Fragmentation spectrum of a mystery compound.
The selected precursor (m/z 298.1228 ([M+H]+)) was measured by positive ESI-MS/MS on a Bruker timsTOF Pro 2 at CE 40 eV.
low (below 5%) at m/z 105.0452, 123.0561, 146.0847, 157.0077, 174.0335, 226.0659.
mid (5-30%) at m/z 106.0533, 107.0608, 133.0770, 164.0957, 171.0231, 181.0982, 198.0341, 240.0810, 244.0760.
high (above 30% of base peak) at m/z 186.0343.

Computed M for [M+H]+: 298.1228 - 1.0073 = 297.1155
30 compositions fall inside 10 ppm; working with C13H19N3O3S (+2.7 ppm; RDBE 6).
How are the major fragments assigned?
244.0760 C9H14N3O3S+, loss of C4H6
240.0810 C10H14N3O2S+, loss of C3H6O
198.0341 C7H8N3O2S+, loss of C6H12O
186.0343 C6H8N3O2S+, loss of C7H12O
164.0957 C9H12N2O+, loss of C4H8NO2S
107.0608 C6H7N2+, loss of C7H13NO3S
106.0533 C6H6N2+, loss of C7H14NO3S
Putative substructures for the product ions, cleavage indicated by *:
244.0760 *NS(=O)(=O)c1ccc(N2CC(CO)C2)nc1
164.0957 *c1ccc(N2CC(CO)C2)nc1
Conclusion: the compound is O=S(=O)(NCC1CC1)c1ccc(N2CC(CO)C2)nc1, formula C13H19N3O3S.
